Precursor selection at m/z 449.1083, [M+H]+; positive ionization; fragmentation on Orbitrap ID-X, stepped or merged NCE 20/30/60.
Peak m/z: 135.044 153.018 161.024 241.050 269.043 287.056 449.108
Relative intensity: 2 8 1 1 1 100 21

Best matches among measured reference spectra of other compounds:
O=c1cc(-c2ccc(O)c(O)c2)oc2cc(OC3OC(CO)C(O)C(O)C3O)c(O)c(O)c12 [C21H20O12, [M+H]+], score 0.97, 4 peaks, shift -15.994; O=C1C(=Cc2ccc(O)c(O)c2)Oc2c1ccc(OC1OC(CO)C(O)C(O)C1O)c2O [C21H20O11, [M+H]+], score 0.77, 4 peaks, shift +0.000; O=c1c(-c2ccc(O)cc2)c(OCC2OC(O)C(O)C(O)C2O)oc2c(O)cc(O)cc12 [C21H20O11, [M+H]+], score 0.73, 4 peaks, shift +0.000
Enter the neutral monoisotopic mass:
448.1006
What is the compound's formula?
C21H20O11
For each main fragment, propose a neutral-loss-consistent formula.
287.056 C15H11O6+; 153.018 C7H5O4+
Do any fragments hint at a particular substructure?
153.018 = flavonoid A-ring RDA ion (1,3A+)
So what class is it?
Flavonoids / Flavonoid glycosides
Groups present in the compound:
phenol, alcohol, glycoside, benzene ring
Elucidated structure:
O=c1cc(-c2ccc(OC3OC(CO)C(O)C(O)C3O)c(O)c2)oc2cc(O)cc(O)c12
Name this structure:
luteolin-4'-o-glucoside
Which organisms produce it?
Punica granatum, Pseudognaphalium affine, Phillyrea latifolia and 8 more
